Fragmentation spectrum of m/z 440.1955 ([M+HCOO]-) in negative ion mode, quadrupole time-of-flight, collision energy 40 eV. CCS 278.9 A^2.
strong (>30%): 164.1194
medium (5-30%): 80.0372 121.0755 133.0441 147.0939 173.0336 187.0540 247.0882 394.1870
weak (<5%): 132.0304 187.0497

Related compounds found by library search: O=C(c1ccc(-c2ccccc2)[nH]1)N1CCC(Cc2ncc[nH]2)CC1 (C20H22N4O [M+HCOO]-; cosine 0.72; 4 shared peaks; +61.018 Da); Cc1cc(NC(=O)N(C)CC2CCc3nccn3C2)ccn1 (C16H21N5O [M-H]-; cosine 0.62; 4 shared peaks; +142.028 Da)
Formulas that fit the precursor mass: C20H30ClN3O3 (-0.7 ppm), C21H25N5O3 (+3.9 ppm), C18H27ClFN7 (-7.0 ppm), C14H28F2N7O2P (-9.4 ppm); 62 CHNOPSFCl formulas within 10 ppm
What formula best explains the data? C21H25N5O3
Any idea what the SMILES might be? COc1ccc(-c2noc(CCC(=O)N3CCC(Cc4ncc[nH]4)CC3)n2)cc1
Exam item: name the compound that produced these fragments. 1-{4-[(1H-imidazol-2-yl)methyl]piperidin-1-yl}-3-[3-(4-methoxyphenyl)-1,2,4-oxadiazol-5-yl]propan-1-one
